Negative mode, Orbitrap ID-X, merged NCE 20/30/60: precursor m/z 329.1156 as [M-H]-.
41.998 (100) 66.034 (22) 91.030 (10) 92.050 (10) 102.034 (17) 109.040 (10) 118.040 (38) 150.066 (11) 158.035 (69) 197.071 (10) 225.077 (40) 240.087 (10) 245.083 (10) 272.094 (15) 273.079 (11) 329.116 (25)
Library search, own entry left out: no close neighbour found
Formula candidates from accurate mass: C12H21F3N2O3S (+1.1 ppm), C15H15FN6O2 (-3.6 ppm), C15H20F2N2O2S (+4.6 ppm); 30 CHNOPSFCl formulas within 5 ppm
Empirical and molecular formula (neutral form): C15H15FN6O2
Assigned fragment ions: 225.077 C12H9N4O-; 158.035 C8H4N3O-; 150.066 C7H8N3O-; 118.040 C6H4N3-; 109.040 C5H5N2O-; 91.030 C5H3N2-; 66.034 C4H4N-; 41.998 CNO-
What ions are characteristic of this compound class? 41.998 = cyanate
Which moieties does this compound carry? amide, benzene ring, pyrrolidine
Resolved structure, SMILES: Cc1noc(C2CC(F)CN2C(=O)Cn2nnc3ccccc32)n1
